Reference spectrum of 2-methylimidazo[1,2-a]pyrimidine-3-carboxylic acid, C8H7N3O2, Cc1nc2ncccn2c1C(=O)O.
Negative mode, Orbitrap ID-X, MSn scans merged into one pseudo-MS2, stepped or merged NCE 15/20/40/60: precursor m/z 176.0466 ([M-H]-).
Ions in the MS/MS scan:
132.0563;100, 106.0409;50, 79.0299;9, 105.0456;6, 52.0190;6, 176.0461;6, 54.0347;3, 105.0330;3
